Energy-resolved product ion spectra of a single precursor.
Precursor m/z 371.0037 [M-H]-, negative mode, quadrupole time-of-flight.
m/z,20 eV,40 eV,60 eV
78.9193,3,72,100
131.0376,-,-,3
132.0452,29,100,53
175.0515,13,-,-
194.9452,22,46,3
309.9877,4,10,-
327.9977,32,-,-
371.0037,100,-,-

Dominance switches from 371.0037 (C17H12BrN2O3-) to 78.9193 (Br-) across the collision energy range.
Q: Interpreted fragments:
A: 327.9977 C16H11BrNO2-, 194.9452 C8H4BrO-, 175.0515 C9H7N2O2-, 132.0452 C8H6NO-, 78.9193 Br-
Q: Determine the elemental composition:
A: C17H13BrN2O3
Q: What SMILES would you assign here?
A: NC(=O)Cc1ccccc1NC(=O)c1cc2cccc(Br)c2o1
